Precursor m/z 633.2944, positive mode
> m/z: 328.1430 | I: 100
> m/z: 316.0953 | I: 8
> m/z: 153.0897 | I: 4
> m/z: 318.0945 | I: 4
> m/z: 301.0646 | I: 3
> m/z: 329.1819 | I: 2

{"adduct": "[2M+Na]+", "neutral_mass": "305.1528", "formula": "C19H19N3O", "fragments": "328.1430 C19H19N3NaO+", "instrument": "Bruker timsTOF Pro 2", "collision_energy": "60 eV", "ccs": "247.8"}
